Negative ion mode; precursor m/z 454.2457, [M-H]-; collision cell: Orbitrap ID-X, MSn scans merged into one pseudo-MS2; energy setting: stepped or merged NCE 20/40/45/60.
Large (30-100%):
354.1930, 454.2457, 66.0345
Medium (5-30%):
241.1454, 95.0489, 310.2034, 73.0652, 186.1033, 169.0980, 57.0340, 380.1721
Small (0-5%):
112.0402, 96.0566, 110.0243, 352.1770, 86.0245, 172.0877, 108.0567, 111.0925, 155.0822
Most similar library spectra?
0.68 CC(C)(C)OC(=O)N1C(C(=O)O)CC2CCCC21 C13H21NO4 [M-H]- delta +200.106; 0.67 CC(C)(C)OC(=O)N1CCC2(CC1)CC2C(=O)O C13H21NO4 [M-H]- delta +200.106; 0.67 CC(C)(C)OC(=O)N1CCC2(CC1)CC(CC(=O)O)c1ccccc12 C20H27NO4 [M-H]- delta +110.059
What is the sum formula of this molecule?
C24H33N5O4
Which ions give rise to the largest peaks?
354.1930 C19H24N5O2-; 310.2034 C18H24N5-; 241.1454 C14H17N4-; 95.0489 C4H5N3-; 66.0345 C4H4N-
Propose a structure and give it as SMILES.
Cc1cc(N2CCN(C3CC(C(=O)O)N(C(=O)OC(C)(C)C)C3)CC2)n(-c2ccccc2)n1
